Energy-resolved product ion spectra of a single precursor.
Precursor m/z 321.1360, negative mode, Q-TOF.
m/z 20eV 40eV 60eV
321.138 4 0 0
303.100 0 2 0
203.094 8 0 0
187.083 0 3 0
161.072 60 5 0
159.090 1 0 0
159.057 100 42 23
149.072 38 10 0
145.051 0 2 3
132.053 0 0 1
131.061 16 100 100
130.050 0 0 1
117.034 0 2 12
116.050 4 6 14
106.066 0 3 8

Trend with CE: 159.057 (C9H7N2O-) dominant early, 131.061 (C8H7N2-) dominant late.
PRECURSOR_TYPE: [M-H]-. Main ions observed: 161.072 C9H9N2O-; 159.057 C9H7N2O-; 149.072 C8H9N2O-; 131.061 C8H7N2-; 117.034 C8H5O-; 116.050 C8H6N-. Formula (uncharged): C18H18N4O2. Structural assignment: Cc1cccc(NCc2nnc(Cc3ccccc3)o2)c1C(N)=O.
